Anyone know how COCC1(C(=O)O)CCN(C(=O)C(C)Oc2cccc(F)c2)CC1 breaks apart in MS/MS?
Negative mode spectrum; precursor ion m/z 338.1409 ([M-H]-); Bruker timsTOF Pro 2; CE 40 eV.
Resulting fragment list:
| mass/charge | RA | Annotation |
| :-: | :-: | :-: |
| 91.018 | 3 | C6H3O- |
| 95.030 | 12 | C6H4F- |
| 110.040 | 19 |  |
| 111.025 | 100 | C6H4FO- |
| 117.034 | 6 | C8H5O- |
| 137.041 | 48 | C8H6FO- |
| 145.029 | 8 | C9H5O2- |
| 165.035 | 90 | C9H6FO2- |
| 182.062 | 5 |  |
| 190.103 | 9 | C12H13FN- |
Collision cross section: 194.6
